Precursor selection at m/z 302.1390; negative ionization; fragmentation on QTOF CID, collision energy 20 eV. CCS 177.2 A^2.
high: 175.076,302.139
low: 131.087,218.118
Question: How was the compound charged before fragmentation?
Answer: [M-H]-
Question: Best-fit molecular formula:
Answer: C17H21NO4
Question: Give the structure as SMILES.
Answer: Cc1ccccc1C1CC1C(=O)N1CCOC(CC(=O)O)C1
